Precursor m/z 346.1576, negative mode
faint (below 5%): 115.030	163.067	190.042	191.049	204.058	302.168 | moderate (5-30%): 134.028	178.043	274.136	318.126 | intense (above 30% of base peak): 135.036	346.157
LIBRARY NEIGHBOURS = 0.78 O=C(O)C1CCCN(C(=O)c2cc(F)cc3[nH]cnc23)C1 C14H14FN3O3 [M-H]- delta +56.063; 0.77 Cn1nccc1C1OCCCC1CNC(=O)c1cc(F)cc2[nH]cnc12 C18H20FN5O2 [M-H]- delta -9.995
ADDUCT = [M-H]-
CANDIDATE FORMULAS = C18H22FN3O3 (+1.0 ppm), C15H23F2N3O4 (-2.3 ppm), C14H21N9S (+2.3 ppm); 48 CHNOPSFCl formulas within 10 ppm
FORMULA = C18H22FN3O3
NEUTRAL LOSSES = C2H4 (ethylene) to 318.126, CO2 (carbon dioxide) to 302.168
GROUPS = ester; amide; benzene ring; pyrrolidine; imidazole; aryl fluoride
SMILES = CCOC(=O)C1(C(C)C)CCN(C(=O)c2cc(F)cc3[nH]cnc23)C1
INSTRUMENT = Bruker timsTOF Pro 2
COLLISION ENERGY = stepped 20/40/60 eV
CCS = 194.6
